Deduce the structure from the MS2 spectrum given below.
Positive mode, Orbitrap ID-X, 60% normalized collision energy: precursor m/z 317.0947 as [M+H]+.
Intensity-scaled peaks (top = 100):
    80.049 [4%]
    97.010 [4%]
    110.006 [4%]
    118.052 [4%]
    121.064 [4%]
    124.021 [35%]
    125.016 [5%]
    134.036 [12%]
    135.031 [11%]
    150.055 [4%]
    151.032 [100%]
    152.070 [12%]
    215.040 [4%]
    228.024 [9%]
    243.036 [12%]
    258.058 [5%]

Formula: C16H16N2O3S
Smiles: COc1ccc(C2CC(c3ccsc3)=NN2C(C)=O)cc1O
